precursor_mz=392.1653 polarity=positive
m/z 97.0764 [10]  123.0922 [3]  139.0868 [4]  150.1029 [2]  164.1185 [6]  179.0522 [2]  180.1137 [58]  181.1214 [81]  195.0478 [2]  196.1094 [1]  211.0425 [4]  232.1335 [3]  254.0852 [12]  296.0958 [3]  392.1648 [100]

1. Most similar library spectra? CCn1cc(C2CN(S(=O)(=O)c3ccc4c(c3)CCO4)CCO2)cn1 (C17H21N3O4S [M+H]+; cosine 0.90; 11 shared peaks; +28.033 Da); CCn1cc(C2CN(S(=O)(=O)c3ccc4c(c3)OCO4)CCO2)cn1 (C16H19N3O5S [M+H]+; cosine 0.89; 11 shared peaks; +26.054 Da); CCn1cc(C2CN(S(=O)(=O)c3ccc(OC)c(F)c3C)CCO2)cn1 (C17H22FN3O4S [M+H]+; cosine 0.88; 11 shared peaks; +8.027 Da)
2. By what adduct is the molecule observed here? [M+H]+
3. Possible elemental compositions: C12H25N9O2S2 (+1.9 ppm), C19H25N3O4S (+3.7 ppm), C15H31ClFNO5S (-3.9 ppm), C18H27ClFNO5 (+4.7 ppm), C21H26FNO3S (-9.5 ppm); 107 CHNOPSFCl formulas within 10 ppm
4. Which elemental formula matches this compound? C19H25N3O4S
5. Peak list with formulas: 254.0852 C12H16NO3S+, 211.0425 C10H11O3S+, 180.1137 C9H14N3O+, 164.1185 C9H14N3+, 97.0764 C5H9N2+
6. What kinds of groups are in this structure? sulfonamide, benzene ring, morpholine, pyrazole
7. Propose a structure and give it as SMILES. CCn1cc(C2CN(S(=O)(=O)c3cccc4c3OC(C)(C)C4)CCO2)cn1
8. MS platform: Bruker timsTOF Pro 2
9. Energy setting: 20 eV
10. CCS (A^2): 193.8
